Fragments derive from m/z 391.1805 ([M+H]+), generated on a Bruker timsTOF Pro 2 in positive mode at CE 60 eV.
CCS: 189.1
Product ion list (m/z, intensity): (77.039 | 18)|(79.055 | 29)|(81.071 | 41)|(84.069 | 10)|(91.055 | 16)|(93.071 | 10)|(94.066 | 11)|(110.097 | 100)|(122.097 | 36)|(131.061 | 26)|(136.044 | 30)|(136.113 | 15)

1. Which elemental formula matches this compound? C19H26N4O3S
2. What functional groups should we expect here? tertiary amine; sulfonamide; benzene ring; pyrrolidine
3. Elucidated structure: CCS(=O)(=O)NCCN1CC2CCCC2(c2nc(-c3ccccc3)no2)C1
